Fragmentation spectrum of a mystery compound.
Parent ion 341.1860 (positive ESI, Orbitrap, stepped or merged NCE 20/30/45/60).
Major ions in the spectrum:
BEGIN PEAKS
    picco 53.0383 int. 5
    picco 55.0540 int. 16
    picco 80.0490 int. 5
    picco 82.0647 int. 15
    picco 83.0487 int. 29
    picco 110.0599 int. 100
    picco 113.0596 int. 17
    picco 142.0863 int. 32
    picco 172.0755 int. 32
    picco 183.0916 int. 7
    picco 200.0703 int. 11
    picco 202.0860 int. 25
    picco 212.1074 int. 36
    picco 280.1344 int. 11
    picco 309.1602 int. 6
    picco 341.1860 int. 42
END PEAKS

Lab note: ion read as [M+H]+, so M = 341.1860 - 1.0073 = 340.1787 Da.
Formula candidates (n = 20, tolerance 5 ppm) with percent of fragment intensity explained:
C20H24N2O3 +0.1 ppm, 100%
C11H26FN6O3P -0.2 ppm, 91%
C10H22F2N8O3 +1.3 ppm, 100%
C13H21FN8O2 +4.6 ppm, 90%
Equal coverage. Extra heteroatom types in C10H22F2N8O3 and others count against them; C20H24N2O3 stands (+0.1 ppm, RDBE 10).
Here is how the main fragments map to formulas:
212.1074 C14H14NO+, loss of C6H11NO2
202.0860 C12H12NO2+, loss of C8H13NO
172.0755 C11H10NO+, loss of C9H15NO2
142.0863 C7H12NO2+, loss of C13H13NO
113.0596 C6H9O2+, loss of C14H16N2O
110.0599 C6H8NO+, loss of C14H17NO2
83.0487 C5H7O+, loss of C15H18N2O2
Output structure COCC1(C(=O)Nc2ccc(Oc3ccc(C)cc3)cc2)CCNC1, formula C20H24N2O3.
